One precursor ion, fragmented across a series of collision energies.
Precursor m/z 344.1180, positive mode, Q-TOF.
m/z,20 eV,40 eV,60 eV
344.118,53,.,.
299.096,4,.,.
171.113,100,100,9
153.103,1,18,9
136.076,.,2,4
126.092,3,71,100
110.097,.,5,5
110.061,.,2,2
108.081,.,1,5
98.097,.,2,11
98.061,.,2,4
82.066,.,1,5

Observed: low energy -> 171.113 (C8H15N2O2+) base peak; high energy -> 126.092 (C7H12NO+) base peak.
{"adduct": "[M+H]+", "fragments": "171.113 C8H15N2O2+, 153.103 C8H13N2O+, 126.092 C7H12NO+, 98.097 C6H12N+", "formula": "C15H19ClFN3O3", "name": "1-{1-[(5-chloro-2-fluorophenyl)carbamoyl]ethyl}-3-hydroxypiperidine-3-carboxamide", "smiles": "CC(C(=O)Nc1cc(Cl)ccc1F)N1CCCC(O)(C(N)=O)C1"}
